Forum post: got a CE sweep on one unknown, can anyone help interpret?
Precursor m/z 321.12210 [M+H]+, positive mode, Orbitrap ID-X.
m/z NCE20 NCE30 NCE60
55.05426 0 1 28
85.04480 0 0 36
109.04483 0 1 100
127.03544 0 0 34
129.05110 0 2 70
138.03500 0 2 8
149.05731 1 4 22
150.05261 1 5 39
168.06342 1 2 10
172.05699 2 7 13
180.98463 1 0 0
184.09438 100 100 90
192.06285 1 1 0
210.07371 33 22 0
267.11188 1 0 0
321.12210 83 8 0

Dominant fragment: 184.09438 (C7H13F3NO+) at low energy, 109.04483 (C7H6F+) at high energy.
{"fragments": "210.07371 C8H11F3NO2+, 184.09438 C7H13F3NO+, 172.05699 C8H8F2NO+, 168.06342 C6H9F3NO+, 150.05261 C6H7F3N+, 149.05731 C7H8F3+, 129.05110 C7H7F2+, 109.04483 C7H6F+", "formula": "C14H16F4N2O2", "smiles": "O=C(Nc1cccc(F)c1)N1CCC(C(O)C(F)(F)F)CC1"}
